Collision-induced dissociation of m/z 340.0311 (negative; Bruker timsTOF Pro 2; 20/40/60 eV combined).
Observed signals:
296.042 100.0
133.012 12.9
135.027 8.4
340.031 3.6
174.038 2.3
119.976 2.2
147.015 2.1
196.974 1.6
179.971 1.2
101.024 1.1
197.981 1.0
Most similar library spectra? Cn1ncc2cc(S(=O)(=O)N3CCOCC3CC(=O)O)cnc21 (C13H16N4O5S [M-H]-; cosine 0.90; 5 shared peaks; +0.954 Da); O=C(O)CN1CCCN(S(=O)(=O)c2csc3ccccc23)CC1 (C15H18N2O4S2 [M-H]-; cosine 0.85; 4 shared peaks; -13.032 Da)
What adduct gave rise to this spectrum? [M-H]-
Possible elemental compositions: C14H15NO5S2 (-2.3 ppm), C17H11NO5S (+7.6 ppm), C7H15ClF2N3O6P (+8.4 ppm); 105 CHNOPSFCl formulas within 10 ppm
Suggest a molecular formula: C14H15NO5S2
Structural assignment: O=C(O)CC1COCCN1S(=O)(=O)c1csc2ccccc12
What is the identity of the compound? 2-[4-(1-benzothiophene-3-sulfonyl)morpholin-3-yl]acetic acid
